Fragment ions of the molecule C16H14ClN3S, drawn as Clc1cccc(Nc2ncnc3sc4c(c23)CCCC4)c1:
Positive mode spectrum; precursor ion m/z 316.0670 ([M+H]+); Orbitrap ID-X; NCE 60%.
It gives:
45.0447:5 93.0571:6[C6H7N+] 97.0105:38 127.0321:7 128.0260:12[C6H7ClN+] 135.0262:6 138.0105:5 151.0320:8 161.0166:9[C8H5N2S+] 162.0370:10 164.0527:46 172.0216:6[C10H6NS+] 189.0479:100[C10H9N2S+] 238.0434:10[C13H8N3S+] 252.0587:15[C14H10N3S+] 261.0246:37 273.0119:5[C13H8ClN3S+] 280.0900:22[C16H14N3S+] 288.0358:80[C14H11ClN3S+] 316.0666:94[C16H15ClN3S+]
